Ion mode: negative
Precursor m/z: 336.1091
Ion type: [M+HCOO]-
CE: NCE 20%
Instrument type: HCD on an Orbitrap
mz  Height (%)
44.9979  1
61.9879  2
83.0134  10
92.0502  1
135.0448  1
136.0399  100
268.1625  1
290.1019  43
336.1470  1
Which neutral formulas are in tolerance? C7H19ClFN5O4 (-0.2 ppm), C15H17NO5 (+0.8 ppm), C6H19F2N7S2 (-0.8 ppm), C16H21NS2 (-2.2 ppm); 15 CHNOPSFCl formulas within 5 ppm. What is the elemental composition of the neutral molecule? C15H17NO5. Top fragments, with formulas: 136.0399 C7H6NO2-; 83.0134 C4H3O2-. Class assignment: Benzenoids > Benzene and substituted derivatives > Benzoic acids and derivatives. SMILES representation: CC=CC(O)C1OC(=O)CC1Nc1ccc(C(=O)O)cc1.
